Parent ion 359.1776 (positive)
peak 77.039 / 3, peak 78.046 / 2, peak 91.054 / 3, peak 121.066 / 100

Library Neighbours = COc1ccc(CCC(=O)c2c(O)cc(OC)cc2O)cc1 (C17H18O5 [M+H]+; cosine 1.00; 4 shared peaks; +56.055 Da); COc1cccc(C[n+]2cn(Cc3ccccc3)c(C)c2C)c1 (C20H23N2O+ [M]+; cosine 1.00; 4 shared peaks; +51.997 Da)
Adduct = [M+H]+
Candidate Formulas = C11H26N4O9 (+1.0 ppm), C20H23FN2O3 (+2.9 ppm), C17H28Cl2N4 (+3.4 ppm), C12H27FN4O5S (+4.8 ppm), C13H28F2N4OS2 (+8.6 ppm); 65 CHNOPSFCl formulas within 10 ppm
Formula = C20H23FN2O3
Smiles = COc1ccc(CN2CCN(C(=O)c3ccc(OC)cc3F)CC2)cc1
Instrument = Bruker timsTOF Pro 2
Collision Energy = 20/40/60 eV combined
Ccs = 192.4
